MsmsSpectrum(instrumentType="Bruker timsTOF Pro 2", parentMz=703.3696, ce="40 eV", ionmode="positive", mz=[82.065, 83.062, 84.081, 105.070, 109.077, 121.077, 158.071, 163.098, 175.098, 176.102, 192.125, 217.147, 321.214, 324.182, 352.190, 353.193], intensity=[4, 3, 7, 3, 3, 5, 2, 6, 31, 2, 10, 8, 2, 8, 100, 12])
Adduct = [2M+H]+
Neutral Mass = 351.1808
Precursor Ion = C36H43N14O2+
Fragments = 352.190 C18H22N7O+; 121.077 C7H9N2+; 84.081 C5H10N+
Formula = C18H21N7O
Rdbe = 12
Groups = amide; benzene ring; piperidine
Smiles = n12nnnc1ccc(NC1CCN(C(=O)CCc3ccccc3)CC1)n2
